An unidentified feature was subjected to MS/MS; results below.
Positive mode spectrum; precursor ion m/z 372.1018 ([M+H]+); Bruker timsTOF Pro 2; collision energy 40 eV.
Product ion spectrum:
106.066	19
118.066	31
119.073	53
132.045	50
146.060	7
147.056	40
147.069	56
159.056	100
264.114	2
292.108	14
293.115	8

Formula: C18H17N3O4S. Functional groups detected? amide, benzene ring. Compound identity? N-[4-(methanesulfonylmethyl)phenyl]-2-(4-oxo-1,4-dihydrocinnolin-1-yl)acetamide. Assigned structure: CS(=O)(=O)Cc1ccc(NC(=O)Cn2ncc(=O)c3ccccc32)cc1.
